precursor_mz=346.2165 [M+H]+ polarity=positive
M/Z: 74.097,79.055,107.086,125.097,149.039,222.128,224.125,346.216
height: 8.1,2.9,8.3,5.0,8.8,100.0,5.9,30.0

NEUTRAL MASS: 345.2086
FORMULA: C16H31N3O3S
FRAGMENTS: 125.097 C8H13O+; 107.086 C8H11+; 74.097 C4H12N+
SMILES: CCN(CC)S(=O)(=O)N1CCN(C(=O)CCC2CCCC2)CC1
INSTRUMENT: Bruker timsTOF Pro 2
COLLISION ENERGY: 20 eV
CCS: 184.5
